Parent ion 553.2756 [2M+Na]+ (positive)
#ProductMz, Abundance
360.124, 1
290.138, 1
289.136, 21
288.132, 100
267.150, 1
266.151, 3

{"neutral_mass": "265.1426", "formula": "C13H19N3O3", "fragments": "288.132 C13H19N3NaO3+", "rdbe": "6", "instrument": "Bruker timsTOF Pro 2", "collision_energy": "20 eV", "ccs": "233.4"}
